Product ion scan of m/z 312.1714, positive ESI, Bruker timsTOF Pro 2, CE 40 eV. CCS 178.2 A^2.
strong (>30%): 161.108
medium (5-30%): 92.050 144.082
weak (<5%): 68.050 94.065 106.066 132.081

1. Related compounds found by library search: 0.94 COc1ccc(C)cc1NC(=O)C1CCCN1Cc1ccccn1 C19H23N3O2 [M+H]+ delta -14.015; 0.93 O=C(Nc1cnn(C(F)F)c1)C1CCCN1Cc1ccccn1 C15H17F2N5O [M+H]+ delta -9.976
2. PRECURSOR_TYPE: [M+H]+
3. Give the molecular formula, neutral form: C18H21N3O2
4. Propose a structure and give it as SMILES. COc1ccc(NC(=O)C2CCCN2Cc2ccccn2)cc1
